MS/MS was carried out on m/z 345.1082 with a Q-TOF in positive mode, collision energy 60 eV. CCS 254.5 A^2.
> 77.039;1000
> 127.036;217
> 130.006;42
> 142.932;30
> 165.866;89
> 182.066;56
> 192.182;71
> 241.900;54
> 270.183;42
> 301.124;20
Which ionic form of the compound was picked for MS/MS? [M+H]+
Formula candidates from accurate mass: C15H18F2N2O3S (+0.9 ppm), C18H17FN2O2S (+4.2 ppm), C14H23ClF2O3S (-4.4 ppm), C11H20ClF2N4O2P (+8.4 ppm), C9H19Cl2FN8O (-9.8 ppm); 95 CHNOPSFCl formulas within 10 ppm
Anyone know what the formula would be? C15H18F2N2O3S
Notable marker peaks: 77.039 = phenyl
What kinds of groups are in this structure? sulfone, urea, benzene ring, aryl fluoride
2D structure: O=C(NC1CCS(=O)(=O)C1)NC1CCCc2c(F)cc(F)cc21
